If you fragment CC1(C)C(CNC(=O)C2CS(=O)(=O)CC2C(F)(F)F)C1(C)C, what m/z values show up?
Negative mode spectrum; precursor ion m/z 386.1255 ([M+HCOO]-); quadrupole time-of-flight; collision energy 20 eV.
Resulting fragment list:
major at m/z 320.1140.
moderate at m/z 166.9978,340.1204.
minor at m/z 300.1074.
Collision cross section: 182.9
